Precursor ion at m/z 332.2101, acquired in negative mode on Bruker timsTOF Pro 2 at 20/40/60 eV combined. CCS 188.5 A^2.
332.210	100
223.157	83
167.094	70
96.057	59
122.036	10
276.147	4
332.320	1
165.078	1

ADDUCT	[M-H]-
CANDIDATE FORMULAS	C15H32N3O3P (-2.3 ppm), C17H27N5O2 (+2.7 ppm), C12H27F4N5O (+6.6 ppm), C12H25F2N9 (-8.2 ppm), C14H28F5N3 (-8.9 ppm); 12 CHNOPSFCl formulas within 10 ppm
FORMULA	C17H27N5O2
SMILES	Cc1cc(NC(=O)CN(C)Cc2c(C)noc2C)n(C(C)(C)C)n1
